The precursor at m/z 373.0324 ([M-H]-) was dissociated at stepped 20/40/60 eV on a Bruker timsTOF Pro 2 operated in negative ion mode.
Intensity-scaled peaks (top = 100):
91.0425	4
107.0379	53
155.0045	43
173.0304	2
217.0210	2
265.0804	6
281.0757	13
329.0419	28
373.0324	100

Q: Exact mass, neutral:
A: 374.0395
Q: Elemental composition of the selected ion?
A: C17H13N2O4S2-
Q: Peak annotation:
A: 329.0419 C16H13N2O2S2-, 155.0045 C6H5NO2S-, 91.0425 C6H5N-
Q: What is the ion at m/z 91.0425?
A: C6H5N-
Q: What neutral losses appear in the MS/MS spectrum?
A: CO2 (carbon dioxide) to 329.0419
Q: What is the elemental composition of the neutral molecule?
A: C17H14N2O4S2
Q: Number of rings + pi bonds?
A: 12
Q: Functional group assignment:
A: carboxylic acid; benzene ring; pyridine; thiazole
Q: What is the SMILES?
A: Cc1ccc(S(=O)(=O)Cc2csc(-c3cccc(C(=O)O)c3)n2)nc1
